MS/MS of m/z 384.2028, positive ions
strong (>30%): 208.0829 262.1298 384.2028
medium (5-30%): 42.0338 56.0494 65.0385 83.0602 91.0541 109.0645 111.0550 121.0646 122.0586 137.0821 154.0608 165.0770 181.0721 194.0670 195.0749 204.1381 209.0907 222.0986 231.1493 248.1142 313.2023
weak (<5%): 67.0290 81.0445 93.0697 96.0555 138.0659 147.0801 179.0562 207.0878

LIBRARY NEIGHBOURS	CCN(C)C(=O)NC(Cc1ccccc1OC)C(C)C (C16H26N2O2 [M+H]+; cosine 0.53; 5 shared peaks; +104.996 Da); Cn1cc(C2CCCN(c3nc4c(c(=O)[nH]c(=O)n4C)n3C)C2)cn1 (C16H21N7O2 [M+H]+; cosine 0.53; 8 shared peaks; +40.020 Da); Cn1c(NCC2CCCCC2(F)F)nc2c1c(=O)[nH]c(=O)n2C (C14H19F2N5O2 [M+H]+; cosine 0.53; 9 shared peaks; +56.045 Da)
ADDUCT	[M+H]+
FORMULA	C20H25N5O3
PRECURSOR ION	C20H26N5O3+
FRAGMENTS	262.1298 C12H16N5O2+; 208.0829 C8H10N5O2+; 91.0541 C7H7+
SMILES	COc1ccccc1CC1CCN(c2nc3c(c(=O)[nH]c(=O)n3C)n2C)CC1
INSTRUMENT	Orbitrap ID-X, MSn scans merged into one pseudo-MS2
COLLISION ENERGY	NCE 20/40/45/60 merged
